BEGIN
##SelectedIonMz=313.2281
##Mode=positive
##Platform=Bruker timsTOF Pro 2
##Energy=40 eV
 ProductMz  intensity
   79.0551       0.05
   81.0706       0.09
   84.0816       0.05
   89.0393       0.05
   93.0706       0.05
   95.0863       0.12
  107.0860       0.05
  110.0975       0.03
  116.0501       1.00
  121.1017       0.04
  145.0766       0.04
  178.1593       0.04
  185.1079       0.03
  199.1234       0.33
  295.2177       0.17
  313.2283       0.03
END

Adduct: [M+H]+
Which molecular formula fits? C20H28N2O
In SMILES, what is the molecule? CC1CCC(O)C(C2CCCCN2Cc2ccc(C#N)cc2)C1
